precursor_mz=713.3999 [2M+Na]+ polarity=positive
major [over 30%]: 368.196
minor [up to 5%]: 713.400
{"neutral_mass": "345.2052", "formula": "C19H27N3O3", "rdbe": "8", "instrument": "Bruker timsTOF Pro 2", "collision_energy": "stepped 20/40/60 eV", "ccs": "257.1"}
